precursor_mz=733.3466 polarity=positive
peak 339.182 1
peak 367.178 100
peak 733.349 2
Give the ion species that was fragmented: [2M+H]+
Deduce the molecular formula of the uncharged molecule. C20H22N4O3
2D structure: CN(C)C(=O)c1cccc(NC(=O)CN2CC(=O)Nc3ccccc3C2)c1
What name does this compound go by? N,N-dimethyl-3-[2-(2-oxo-2,3,4,5-tetrahydro-1H-1,4-benzodiazepin-4-yl)acetamido]benzamide
MS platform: Bruker timsTOF Pro 2
Which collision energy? 20 eV
Collision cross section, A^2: 263.4
